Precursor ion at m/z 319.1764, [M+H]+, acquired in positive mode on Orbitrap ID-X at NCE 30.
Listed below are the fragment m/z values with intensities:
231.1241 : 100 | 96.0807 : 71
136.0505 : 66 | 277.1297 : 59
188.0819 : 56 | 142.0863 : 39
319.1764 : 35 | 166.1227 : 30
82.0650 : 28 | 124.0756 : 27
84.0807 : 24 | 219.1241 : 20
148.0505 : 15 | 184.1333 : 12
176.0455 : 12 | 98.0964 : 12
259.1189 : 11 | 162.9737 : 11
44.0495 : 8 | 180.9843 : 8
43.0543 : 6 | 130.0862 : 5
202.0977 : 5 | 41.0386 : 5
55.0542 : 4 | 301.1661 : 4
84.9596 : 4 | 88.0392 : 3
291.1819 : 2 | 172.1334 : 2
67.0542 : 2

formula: C16H22N4O3
smiles: CCCOCC(=O)N1CCC(n2c(=O)[nH]c3cccnc32)CC1
